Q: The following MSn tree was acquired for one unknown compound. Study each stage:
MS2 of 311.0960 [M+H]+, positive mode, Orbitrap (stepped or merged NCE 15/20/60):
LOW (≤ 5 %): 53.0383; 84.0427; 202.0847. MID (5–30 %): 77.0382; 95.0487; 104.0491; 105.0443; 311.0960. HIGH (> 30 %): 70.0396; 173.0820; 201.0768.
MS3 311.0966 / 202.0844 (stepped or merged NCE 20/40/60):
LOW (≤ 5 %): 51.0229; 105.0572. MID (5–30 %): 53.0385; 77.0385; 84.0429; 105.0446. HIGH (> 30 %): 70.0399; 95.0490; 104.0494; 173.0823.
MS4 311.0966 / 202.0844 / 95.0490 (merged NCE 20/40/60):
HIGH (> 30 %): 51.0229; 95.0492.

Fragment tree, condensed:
C16H15N4OS+, minus C6H5S gives C10H10N4O+
State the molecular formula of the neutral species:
C16H14N4OS
Which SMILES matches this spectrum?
O=C(Nn1cnnc1)C(Sc1ccccc1)c1ccccc1
